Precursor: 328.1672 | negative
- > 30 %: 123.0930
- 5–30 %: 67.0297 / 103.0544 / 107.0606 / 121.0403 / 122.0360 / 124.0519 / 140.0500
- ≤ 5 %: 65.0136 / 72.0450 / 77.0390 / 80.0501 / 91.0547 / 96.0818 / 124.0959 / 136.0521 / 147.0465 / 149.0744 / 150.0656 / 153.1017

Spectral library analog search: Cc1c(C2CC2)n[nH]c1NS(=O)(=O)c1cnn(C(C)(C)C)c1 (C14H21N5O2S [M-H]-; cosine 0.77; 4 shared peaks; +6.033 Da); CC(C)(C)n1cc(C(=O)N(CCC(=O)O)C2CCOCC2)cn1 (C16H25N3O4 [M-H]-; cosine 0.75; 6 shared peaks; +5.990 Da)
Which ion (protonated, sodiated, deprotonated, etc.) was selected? [M-H]-
Exact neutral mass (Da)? 329.1739
Possible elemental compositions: C18H23N3O3 (+1.6 ppm), C15H27ClF3NO (+3.5 ppm), C14H27F3NO2P (+4.0 ppm); 35 CHNOPSFCl formulas within 10 ppm
Write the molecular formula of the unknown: C18H23N3O3
What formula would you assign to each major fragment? 140.0500 C10H6N-; 124.0519 C5H6N3O-; 123.0930 C7H11N2-; 122.0360 C5H4N3O-; 107.0606 C6H7N2-; 103.0544 C8H7-; 67.0297 C3H3N2-
Functional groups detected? carboxylic acid, amide, benzene ring, pyrazole
Report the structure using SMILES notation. CC(C)(C)n1cc(C(=O)N(C)C(Cc2ccccc2)C(=O)O)cn1
MS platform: Bruker timsTOF Pro 2
Energy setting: 60 eV
